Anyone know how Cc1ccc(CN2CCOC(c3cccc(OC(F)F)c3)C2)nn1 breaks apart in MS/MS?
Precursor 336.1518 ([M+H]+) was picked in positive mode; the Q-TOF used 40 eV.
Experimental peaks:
# m/z, I(rel), assignment
77.0390, 15, C6H5+
95.0609, 18, C5H7N2+
108.0686, 29, C6H8N2+
117.0699, 6, C9H9+
121.0758, 100, C7H9N2+
130.0655, 9, C9H8N+
134.0704, 6, C7H8N3+
150.1030, 43, C8H12N3+
152.0623, 9, 
157.0463, 11, C8H7F2O+
165.0708, 6, C10H10FO+
171.0620, 10, C9H9F2O+
178.0979, 15, C9H12N3O+
183.0589, 6, 
195.0923, 5, 
198.0728, 47, C10H10F2NO+
212.0884, 49, C11H12F2NO+
229.0917, 5, C11H13F2NO2+
242.0988, 71, C12H14F2NO2+
263.0993, 12, 
CCS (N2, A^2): 181.5
